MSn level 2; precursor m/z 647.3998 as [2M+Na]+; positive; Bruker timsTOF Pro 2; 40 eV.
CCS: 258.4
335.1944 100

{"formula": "C16H28N2O4", "fragments": "335.1944 C16H28N2NaO4+"}
